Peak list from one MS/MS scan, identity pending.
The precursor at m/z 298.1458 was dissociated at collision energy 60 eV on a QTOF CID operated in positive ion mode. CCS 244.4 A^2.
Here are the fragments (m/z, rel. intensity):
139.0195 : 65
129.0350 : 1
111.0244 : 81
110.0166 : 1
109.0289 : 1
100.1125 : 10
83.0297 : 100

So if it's [M+H]+, the molecule itself is 298.1458 - 1.0073 = 297.1385 Da.
Accurate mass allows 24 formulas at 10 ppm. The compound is C15H20FNO4 (+3.0 ppm, 6 rings plus double bonds).
Fragment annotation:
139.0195 C7H4FO2+, loss of C8H17NO2
111.0244 C6H4FO+, loss of C9H17NO3
100.1125 C6H14N+, loss of C9H7FO4
83.0297 C5H4F+, loss of C10H17NO4
Which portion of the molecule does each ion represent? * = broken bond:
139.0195 *C(=O)c1ccc(O)c(F)c1
111.0244 *c1ccc(O)c(F)c1
100.1125 *C(CC(C)C)N(*)C
Our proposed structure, COC(=O)C(CC(C)C)N(C)C(=O)c1ccc(O)c(F)c1, matches the formula C15H20FNO4.
